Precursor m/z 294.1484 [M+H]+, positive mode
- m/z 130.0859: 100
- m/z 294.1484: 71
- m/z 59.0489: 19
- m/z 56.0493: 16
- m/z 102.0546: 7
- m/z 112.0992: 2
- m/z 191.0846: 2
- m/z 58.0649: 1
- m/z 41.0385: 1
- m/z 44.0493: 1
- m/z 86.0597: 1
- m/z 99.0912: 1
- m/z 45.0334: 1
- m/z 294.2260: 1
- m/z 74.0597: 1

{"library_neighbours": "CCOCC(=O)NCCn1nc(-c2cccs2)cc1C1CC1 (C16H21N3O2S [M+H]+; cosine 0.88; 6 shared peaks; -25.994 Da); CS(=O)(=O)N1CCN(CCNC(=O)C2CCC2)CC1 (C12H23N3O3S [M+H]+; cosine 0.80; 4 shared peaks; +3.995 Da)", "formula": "C11H23N3O4S", "fragments": "130.0859 C6H12NO2+; 59.0489 C3H7O+; 56.0493 C3H6N+", "smiles": "CCOCC(=O)NCCN1CCN(S(C)(=O)=O)CC1", "instrument": "Orbitrap ID-X", "collision_energy": "NCE 20/30/60 merged"}
